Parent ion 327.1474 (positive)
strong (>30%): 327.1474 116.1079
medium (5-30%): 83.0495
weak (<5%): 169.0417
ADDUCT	[M+H]+
FORMULA	C16H23ClN2O3
FRAGMENTS	169.0417 C9H10ClO+, 116.1079 C6H14NO+, 83.0495 C5H7O+
SMILES	COc1ccc(Cl)cc1CCNC(=O)N(C)CC1CCOC1
INSTRUMENT	Bruker timsTOF Pro 2
COLLISION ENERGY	20 eV
CCS	171.9
